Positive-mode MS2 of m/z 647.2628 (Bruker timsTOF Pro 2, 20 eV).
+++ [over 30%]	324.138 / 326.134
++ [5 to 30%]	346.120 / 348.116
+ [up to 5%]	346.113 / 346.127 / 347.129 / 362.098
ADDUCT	[2M+H]+
FORMULA	C17H22ClNO3
